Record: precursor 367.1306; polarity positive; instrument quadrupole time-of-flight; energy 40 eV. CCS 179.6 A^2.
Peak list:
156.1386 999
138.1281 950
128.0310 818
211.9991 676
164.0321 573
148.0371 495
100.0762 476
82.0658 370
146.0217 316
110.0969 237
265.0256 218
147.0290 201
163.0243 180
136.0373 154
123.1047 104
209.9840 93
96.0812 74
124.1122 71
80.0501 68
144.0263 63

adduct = [M+H]+
formula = C15H21F3N2O3S
groups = alcohol, sulfonamide, pyridine, piperidine, trifluoromethyl
name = 4-tert-butyl-1-{[6-(trifluoromethyl)pyridin-3-yl]sulfonyl}piperidin-3-ol
smiles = CC(C)(C)C1CCN(S(=O)(=O)c2ccc(C(F)(F)F)nc2)CC1O
